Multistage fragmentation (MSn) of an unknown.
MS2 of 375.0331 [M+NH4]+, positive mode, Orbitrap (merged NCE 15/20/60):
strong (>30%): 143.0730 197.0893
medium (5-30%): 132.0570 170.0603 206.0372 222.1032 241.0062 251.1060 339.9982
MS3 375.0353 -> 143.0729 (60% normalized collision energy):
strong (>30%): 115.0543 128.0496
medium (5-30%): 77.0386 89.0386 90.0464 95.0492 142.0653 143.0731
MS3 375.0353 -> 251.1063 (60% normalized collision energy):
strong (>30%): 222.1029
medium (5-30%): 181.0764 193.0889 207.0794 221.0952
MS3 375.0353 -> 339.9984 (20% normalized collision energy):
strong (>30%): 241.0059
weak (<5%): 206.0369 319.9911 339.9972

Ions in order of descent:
C12H18Cl2FN2O4S+ -(H5NO)-> C12H13Cl2FNO3S+
Candidate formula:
C12H14Cl2FNO4S
What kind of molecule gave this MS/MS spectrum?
Benzenoids > Benzene and substituted derivatives > Benzenesulfonyl compounds
Identify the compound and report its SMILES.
CS(=O)(=O)c1ccc(C(O)C(CF)NC(=O)C(Cl)Cl)cc1
Give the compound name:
Florfenicol
